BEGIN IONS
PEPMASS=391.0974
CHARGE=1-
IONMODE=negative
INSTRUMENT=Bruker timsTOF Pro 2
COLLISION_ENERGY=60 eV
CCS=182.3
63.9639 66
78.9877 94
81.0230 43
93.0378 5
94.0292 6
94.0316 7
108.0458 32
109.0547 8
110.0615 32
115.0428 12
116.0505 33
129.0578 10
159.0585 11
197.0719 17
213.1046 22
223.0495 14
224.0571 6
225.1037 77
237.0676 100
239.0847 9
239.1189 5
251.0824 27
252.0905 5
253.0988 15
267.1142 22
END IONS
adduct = [M-H]-
formula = C18H20N2O6S
smiles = Cc1oc(CNC(=O)c2ccc3c(c2)CC(C)N3S(C)(=O)=O)cc1C(=O)O
